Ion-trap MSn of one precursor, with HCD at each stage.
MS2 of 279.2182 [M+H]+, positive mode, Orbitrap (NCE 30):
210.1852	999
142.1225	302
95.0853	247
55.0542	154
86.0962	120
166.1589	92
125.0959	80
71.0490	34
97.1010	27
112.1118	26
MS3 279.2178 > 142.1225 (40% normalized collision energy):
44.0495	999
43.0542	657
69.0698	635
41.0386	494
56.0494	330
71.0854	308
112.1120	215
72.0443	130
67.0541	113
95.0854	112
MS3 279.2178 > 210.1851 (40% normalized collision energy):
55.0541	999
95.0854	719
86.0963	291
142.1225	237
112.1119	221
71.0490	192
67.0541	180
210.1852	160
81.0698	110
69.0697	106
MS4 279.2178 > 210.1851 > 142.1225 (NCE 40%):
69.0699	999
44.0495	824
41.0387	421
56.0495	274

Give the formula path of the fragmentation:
C15H27N4O+ -(C7H11N3)-> C8H16NO+
C15H27N4O+ -(C2H3N3)-> C13H24NO+ -(C5H8)-> C8H16NO+
Molecular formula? C15H26N4O. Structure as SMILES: CC(NC1CCOC2(CCC2)C1)C(C)(C)n1cncn1.
